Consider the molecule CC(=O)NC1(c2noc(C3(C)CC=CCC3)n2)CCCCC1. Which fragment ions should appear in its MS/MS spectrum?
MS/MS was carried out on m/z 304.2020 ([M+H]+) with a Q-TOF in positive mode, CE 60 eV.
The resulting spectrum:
67.0553 14 / 77.0395 14 / 79.0552 38 / 81.0709 46 / 93.0705 11 / 95.0863 50 / 98.0970 100 / 191.1189 8
CCS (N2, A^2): 171.7
